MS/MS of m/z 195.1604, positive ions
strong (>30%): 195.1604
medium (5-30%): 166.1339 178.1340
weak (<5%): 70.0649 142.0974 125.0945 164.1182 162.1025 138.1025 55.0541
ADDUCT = [M+H]+
FORMULA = C10H18N4
GROUPS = primary amine
SMILES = CC(C)c1nnc2n1CC(CN)CC2
INSTRUMENT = Orbitrap ID-X
COLLISION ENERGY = NCE 20/45/60 merged
